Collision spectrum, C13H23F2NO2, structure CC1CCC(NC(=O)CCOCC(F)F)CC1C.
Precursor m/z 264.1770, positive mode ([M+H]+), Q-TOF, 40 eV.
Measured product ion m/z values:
95.031 (100, C3H5F2O+), 69.071 (24, C5H9+), 137.041 (19, C5H7F2O2+), 65.021 (11, C2H3F2+), 72.045 (7, C3H6NO+), 109.010 (6), 111.117 (3, C8H15+)
